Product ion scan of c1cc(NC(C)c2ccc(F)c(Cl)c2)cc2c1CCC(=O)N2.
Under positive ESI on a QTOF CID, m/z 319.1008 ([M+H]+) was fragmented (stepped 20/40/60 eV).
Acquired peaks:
128.053 [999]
134.059 [483]
143.991 [145]
171.066 [23]
